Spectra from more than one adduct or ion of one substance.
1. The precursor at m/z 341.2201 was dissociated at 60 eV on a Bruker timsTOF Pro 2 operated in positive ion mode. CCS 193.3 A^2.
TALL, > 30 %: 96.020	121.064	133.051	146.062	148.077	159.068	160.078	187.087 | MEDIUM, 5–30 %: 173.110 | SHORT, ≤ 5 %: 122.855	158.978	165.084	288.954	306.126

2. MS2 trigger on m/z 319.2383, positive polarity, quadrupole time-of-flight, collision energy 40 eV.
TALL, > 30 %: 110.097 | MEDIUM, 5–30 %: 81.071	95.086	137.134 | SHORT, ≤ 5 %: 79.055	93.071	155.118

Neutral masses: 318.2309 from 341.2201 as [M+Na]+, 318.2310 from 319.2383 as [M+H]+.
{"formula": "C19H30N2O2", "fragments": "from the [M+H]+ precursor, 137.134 C10H17+; 110.097 C7H12N+; 95.086 C7H11+; 81.071 C6H9+", "smiles": "NC(=O)C1C2CCCC2CN1C(=O)C1CCC2CCCCC2C1"}
